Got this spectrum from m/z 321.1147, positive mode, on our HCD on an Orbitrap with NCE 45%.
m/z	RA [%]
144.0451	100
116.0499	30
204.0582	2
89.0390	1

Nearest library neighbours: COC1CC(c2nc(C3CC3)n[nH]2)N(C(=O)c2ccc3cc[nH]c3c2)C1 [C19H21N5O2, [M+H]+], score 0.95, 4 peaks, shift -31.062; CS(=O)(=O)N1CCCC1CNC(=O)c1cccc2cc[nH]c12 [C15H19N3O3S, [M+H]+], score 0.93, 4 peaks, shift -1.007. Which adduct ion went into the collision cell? [M+H]+. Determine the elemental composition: C18H13FN4O. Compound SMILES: Cc1c(C#N)cccc1C(=O)Nc1cn[nH]c1-c1ccccc1F.
